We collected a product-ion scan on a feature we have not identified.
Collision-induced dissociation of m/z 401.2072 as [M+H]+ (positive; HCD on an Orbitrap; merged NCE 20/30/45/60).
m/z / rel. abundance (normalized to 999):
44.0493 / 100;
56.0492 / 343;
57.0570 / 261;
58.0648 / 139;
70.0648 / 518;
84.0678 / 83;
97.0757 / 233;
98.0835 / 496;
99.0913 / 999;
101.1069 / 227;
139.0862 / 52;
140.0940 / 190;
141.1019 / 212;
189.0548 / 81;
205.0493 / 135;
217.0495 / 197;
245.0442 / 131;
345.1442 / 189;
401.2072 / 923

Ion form [M+H]+; neutral M computed as 401.2072 - 1.0073 = 400.1999.
We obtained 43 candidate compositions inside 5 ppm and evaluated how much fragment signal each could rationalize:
C22H28N2O5 +0.3 ppm, 100%
C20H30F2N2O2S +0.8 ppm, 100%
C15H28N8O3S -1.5 ppm, 100%
Rather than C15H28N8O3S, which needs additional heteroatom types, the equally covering C22H28N2O5 is selected (+0.3 ppm, RDBE 10).
Annotated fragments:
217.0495 C12H9O4+, loss of C10H20N2O
141.1019 C7H13N2O+, loss of C15H16O4
101.1069 C5H13N2+, loss of C17H16O5
99.0913 C5H11N2+, loss of C17H18O5
98.0835 C5H10N2+, loss of C17H19O5
97.0757 C5H9N2+, loss of C17H20O5
70.0648 C4H8N+, loss of C18H21NO5
57.0570 C3H7N+, loss of C19H22NO5
56.0492 C3H6N+, loss of C19H23NO5
Structural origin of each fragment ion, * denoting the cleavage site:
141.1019 *CC(=O)N1CCN(C)CC1
101.1069 *N1CCN(C)CC1
99.0913 *N1CCN(C)CC1
98.0835 *N1CCN(C)CC1
With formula C22H28N2O5, the structure that explains the spectrum is Cc1cc(=O)oc2c3c(cc(OCC(=O)N4CCN(C)CC4)c12)OC(C)(C)CC3.
